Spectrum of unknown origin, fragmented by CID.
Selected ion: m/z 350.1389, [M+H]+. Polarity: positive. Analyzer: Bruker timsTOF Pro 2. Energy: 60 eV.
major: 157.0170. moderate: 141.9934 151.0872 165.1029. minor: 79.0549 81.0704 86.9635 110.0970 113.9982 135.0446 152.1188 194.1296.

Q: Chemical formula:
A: C16H20ClN5O2
Q: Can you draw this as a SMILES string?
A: CCc1n[nH]c(C(=O)N2CC3CCCC3(c3nnc(C)o3)C2)c1Cl
